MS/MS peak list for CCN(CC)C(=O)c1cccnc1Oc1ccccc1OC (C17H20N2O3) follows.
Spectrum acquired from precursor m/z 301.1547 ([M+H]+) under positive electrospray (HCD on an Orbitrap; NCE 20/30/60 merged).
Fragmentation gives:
157.052 / 3 [C10H7NO+]
185.047 / 31 [C11H7NO2+]
213.042 / 43 [C12H7NO3+]
228.065 / 100 [C13H10NO3+]
301.153 / 32
